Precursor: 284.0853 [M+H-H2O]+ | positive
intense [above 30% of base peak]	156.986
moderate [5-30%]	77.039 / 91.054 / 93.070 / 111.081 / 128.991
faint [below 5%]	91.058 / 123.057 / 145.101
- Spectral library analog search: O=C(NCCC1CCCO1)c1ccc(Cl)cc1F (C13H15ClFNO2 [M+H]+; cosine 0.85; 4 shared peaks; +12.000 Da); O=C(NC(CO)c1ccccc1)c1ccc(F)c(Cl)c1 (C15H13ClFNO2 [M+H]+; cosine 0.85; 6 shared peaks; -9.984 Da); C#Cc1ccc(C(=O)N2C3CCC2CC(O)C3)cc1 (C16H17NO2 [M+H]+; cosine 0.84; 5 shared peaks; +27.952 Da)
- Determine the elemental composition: C14H17ClFNO3
- Note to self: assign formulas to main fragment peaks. 156.986 C7H3ClFO+, 128.991 C6H3ClF+, 93.070 C7H9+
- Structurally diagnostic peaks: 77.039 = phenyl
- Annotated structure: CC(C)CC(CNC(=O)c1cccc(F)c1Cl)C(=O)O
- MS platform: Bruker timsTOF Pro 2
- CE: 40 eV
- CCS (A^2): 164.9
